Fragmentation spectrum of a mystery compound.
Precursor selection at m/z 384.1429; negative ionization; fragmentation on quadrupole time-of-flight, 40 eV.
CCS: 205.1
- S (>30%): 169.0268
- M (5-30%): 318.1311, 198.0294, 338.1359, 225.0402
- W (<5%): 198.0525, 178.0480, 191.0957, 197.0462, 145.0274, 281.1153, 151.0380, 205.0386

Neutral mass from [M+HCOO]-: 384.1429 - 44.9982 = 339.1447 Da.
Of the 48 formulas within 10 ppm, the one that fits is C18H20F3NO2 (+0.2 ppm, RDBE 8).
Fragments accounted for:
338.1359 C18H19F3NO2-, loss of formic acid from the adduct (CH2O2)
318.1311 C18H18F2NO2-, loss of CH3FO2
198.0525 C10H7F3N-, loss of C9H14O4
197.0462 C10H6F3N-, loss of C9H15O4
169.0268 C9H4F3-, loss of C10H17NO4
Here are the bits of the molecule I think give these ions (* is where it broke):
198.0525 *NCC#Cc1ccc(C(F)(F)F)cc1
197.0462 *NCC#Cc1ccc(C(F)(F)F)cc1
169.0268 *C#Cc1ccc(C(F)(F)F)cc1
Output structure CC(C(=O)NCC#Cc1ccc(C(F)(F)F)cc1)C1CCOCC1, formula C18H20F3NO2.
Alternative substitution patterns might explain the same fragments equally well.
